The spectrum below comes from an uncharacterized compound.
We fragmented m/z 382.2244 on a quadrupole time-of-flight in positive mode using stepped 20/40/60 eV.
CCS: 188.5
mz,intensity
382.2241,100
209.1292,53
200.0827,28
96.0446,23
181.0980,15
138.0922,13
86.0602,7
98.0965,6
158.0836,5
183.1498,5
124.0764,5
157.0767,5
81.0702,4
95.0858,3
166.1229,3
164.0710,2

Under [M+H]+, neutral M equals 382.2244 - 1.0073 = 381.2171 Da.
10 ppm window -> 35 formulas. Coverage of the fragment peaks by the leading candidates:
C13H29ClFN9O +0.9 ppm, 97%
C18H28FN5O3 -1.3 ppm, 100%
C12H29FN9O2P +1.4 ppm, 99%
C21H27N5O2 +1.7 ppm, 100%
Equal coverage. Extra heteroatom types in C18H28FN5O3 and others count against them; C21H27N5O2 stands (+1.7 ppm, RDBE 11).
Top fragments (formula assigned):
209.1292 C11H17N2O2+, loss of C10H11N3
200.0827 C11H10N3O+, loss of C10H18N2O
183.1498 C10H19N2O+, loss of C11H9N3O
181.0980 C9H13N2O2+, loss of C12H15N3
158.0836 C10H10N2+, loss of C11H18N3O2
138.0922 C8H12NO+, loss of C13H16N4O
98.0965 C6H12N+, loss of C15H16N4O2
96.0446 C5H6NO+, loss of C16H22N4O
86.0602 C4H8NO+, loss of C17H20N4O
Matched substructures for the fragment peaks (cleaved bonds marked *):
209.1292 *C(=O)N1CCCC(N2CCCC2=O)CC1
200.0827 *C(=O)NCc1cccc(-n2ccnc2)c1
183.1498 *N1CCCC(N2CCCC2=O)CC1
158.0836 *Cc1cccc(-n2ccnc2)c1
Record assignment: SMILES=O=C(NCc1cccc(-n2ccnc2)c1)N1CCCC(N2CCCC2=O)CC1; formula=C21H27N5O2
